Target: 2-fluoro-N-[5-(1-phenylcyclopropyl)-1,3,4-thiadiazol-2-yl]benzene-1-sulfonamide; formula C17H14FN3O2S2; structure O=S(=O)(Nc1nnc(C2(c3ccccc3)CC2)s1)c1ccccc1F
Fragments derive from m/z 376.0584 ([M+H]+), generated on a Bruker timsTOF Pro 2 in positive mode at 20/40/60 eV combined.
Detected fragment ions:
95.030 4
115.055 6
117.071 3
129.067 3
130.066 10
143.074 7
147.026 9
148.027 5
149.041 5
174.038 26
176.053 7
189.039 3
202.044 3
216.060 7
217.067 11
376.060 100
Ion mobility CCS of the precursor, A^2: 182.3
